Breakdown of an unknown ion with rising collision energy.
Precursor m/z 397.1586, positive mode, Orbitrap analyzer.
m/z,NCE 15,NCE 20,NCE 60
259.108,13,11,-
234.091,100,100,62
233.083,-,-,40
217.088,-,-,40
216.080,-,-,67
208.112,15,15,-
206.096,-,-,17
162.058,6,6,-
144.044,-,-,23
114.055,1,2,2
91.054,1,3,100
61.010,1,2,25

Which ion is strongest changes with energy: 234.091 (C16H12NO+) at the low end, 91.054 (C7H7+) at the high end.
ADDUCT: [M+H]+
FRAGMENTS: 259.108 C14H15N2O3+, 234.091 C16H12NO+, 233.083 C16H11NO+, 216.080 C16H10N+, 208.112 C15H14N+, 206.096 C15H12N+, 144.044 C9H6NO+, 91.054 C7H7+
FORMULA: C22H24N2O3S
SMILES: COC(=O)C(CCSC)NC(=O)c1cc2ccccc2n1Cc1ccccc1
